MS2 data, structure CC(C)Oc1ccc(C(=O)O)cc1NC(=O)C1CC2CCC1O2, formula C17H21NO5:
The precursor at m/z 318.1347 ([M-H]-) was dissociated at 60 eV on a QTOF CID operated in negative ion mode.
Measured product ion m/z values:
107.038 999
134.025 498
188.072 112
145.065 63
231.090 59
120.045 38
118.029 37
91.019 32
170.062 29
CCS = 181.3
